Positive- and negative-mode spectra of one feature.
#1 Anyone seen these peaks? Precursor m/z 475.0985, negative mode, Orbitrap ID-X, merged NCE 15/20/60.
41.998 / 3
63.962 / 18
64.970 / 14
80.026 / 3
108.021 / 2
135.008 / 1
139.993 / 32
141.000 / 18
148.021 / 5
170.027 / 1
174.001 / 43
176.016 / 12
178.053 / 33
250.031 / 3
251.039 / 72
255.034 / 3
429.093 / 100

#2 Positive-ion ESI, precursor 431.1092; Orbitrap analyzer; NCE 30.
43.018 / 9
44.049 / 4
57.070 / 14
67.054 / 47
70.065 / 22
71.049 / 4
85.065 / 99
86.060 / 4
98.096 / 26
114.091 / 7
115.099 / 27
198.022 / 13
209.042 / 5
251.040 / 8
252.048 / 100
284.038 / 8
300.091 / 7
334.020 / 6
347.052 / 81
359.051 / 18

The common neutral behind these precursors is 430.1003 from 475.0985 as [M+HCOO]-, 430.1019 from 431.1092 as [M+H]+.
Elemental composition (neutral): C21H22N2O4S2
Give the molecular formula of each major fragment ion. from the [M+HCOO]- precursor, 429.093 C21H21N2O4S2-, 178.053 C6H12NO3S-, 174.001 C9H4NOS-, 141.000 C6H5O2S-, 139.993 C6H4O2S-
Report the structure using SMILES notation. CN(CC1CCCO1)S(=O)(=O)c1ccc(C(=O)Nc2ccc3sccc3c2)cc1
